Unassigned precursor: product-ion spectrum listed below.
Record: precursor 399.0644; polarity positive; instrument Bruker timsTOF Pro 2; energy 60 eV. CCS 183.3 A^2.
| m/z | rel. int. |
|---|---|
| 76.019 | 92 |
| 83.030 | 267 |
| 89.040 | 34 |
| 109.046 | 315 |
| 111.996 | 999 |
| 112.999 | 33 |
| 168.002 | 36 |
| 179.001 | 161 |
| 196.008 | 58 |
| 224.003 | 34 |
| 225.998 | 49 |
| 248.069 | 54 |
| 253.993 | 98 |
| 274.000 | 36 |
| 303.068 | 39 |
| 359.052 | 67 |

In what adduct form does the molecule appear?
[M+H]+
Neutral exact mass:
398.0558
Can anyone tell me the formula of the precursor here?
C17H12ClF4N4O+
Major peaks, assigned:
359.052 C17H10ClF2N4O+, 274.000 C10H4ClF3N3O+, 253.993 C10H3ClF2N3O+, 225.998 C9H3ClF2N3+
Assign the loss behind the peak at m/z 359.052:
F2H2
What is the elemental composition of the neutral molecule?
C17H11ClF4N4O
State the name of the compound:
1-(3-chloropyridin-2-yl)-N-(2-fluoro-5-methylphenyl)-5-(trifluoromethyl)-1H-pyrazole-4-carboxamide
Report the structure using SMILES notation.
N(C(=O)c1cnn(-c2ncccc2Cl)c1C(F)(F)F)c1cc(C)ccc1F
